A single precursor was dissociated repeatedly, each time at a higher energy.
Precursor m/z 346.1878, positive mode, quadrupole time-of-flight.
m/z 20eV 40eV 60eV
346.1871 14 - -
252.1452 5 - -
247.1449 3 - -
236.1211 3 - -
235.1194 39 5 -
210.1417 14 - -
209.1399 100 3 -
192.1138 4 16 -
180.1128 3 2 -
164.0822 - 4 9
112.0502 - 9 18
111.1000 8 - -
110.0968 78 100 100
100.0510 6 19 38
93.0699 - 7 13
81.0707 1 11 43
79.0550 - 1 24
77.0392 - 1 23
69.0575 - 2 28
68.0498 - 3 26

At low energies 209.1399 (C10H17N4O+) dominates the spectrum; 110.0968 (C7H12N+) does so at high energies.
Adduct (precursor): [M+H]+. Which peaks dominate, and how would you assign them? 235.1194 C11H15N4O2+; 209.1399 C10H17N4O+; 192.1138 C10H14N3O+; 112.0502 C4H6N3O+; 110.0968 C7H12N+; 100.0510 C3H6N3O+; 93.0699 C7H9+; 81.0707 C6H9+. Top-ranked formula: C17H23N5O3. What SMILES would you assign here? Cn1c(C2C(C3CC3)CCN2C(=O)NCCc2ccco2)n[nH]c1=O.
